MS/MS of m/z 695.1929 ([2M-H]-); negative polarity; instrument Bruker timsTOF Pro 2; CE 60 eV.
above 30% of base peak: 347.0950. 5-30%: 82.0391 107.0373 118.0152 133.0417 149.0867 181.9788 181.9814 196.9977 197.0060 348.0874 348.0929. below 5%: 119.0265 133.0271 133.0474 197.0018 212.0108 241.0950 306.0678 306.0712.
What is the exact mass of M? 348.1005. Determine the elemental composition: C14H16N6O3S. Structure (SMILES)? Cc1nc2n(n1)CCCC2NS(=O)(=O)c1cnc2onc(C)c2c1.
